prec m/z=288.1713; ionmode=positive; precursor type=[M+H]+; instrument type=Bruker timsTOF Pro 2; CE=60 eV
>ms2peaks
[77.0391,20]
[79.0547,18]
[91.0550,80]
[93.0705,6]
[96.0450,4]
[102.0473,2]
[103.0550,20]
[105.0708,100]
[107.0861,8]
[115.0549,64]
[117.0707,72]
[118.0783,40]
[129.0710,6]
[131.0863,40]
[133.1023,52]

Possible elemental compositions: C16H21N3O2 (+2.3 ppm), C15H26ClNO2 (-4.1 ppm), C11H21F4N3O (+6.8 ppm); 14 CHNOPSFCl formulas within 10 ppm. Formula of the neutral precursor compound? C16H21N3O2. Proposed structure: Cc1cc(C)cc(C(C)NC(=O)NCc2cc(C)no2)c1.
